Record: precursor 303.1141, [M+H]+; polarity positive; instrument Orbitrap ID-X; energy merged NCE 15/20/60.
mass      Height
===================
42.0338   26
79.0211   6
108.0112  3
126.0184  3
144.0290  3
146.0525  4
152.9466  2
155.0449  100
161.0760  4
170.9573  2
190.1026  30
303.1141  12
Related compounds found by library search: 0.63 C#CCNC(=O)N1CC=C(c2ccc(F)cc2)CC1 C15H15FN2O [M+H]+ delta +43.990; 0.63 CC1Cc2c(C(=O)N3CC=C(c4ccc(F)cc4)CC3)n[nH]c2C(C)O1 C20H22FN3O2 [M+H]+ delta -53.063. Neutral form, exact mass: 302.1067. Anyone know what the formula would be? C16H15FN2O3. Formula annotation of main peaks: 190.1026 C12H13FN+; 161.0760 C11H10F+; 155.0449 C6H7N2O3+; 146.0525 C10H7F+; 126.0184 C5H4NO3+; 42.0338 C2H4N+. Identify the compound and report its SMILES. O=C(O)c1coc(CN2CC=C(c3ccc(F)cc3)CC2)n1.
